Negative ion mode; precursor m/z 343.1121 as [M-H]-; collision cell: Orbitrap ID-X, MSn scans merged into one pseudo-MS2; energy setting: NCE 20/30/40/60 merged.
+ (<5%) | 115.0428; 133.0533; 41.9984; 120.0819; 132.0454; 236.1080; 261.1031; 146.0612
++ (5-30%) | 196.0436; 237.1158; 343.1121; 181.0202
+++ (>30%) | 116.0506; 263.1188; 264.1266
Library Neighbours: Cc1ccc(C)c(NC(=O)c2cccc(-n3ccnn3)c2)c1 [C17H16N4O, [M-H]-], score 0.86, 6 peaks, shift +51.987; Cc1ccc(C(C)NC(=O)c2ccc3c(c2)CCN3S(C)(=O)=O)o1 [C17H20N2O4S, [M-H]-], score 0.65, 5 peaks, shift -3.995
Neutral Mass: 344.1195
Formula: C18H20N2O3S
Fragments: 264.1266 C17H16N2O-, 263.1188 C17H15N2O-, 116.0506 C8H6N-
Smiles: c1cc2c(cc1C(=O)Nc1ccc(CC)cc1)CCN2S(C)(=O)=O
Name: N-(4-ethylphenyl)-1-(methylsulfonyl)-5-indolinecarboxamide
